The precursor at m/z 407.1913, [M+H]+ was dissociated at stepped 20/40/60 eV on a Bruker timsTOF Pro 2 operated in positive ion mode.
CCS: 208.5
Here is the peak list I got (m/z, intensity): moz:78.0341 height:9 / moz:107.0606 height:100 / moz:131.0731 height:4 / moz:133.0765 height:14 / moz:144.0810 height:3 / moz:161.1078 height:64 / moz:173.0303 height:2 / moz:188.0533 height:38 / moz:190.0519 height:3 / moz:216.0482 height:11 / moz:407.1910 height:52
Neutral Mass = 406.1827
Precursor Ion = C23H27N4OS+
Fragments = 188.0533 C11H10NS+; 161.1078 C10H13N2+; 107.0606 C6H7N2+
Formula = C23H26N4OS
Rdbe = 13
Groups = amide; aniline nitrogen; benzene ring; pyridine; piperidine; thiazole
Name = 2-(2,4-dimethylphenyl)-N-methyl-N-[1-(pyridin-2-yl)piperidin-4-yl]-1,3-thiazole-5-carboxamide
Smiles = c1(N2CCC(N(C)C(=O)c3cnc(-c4ccc(C)cc4C)s3)CC2)ccccn1
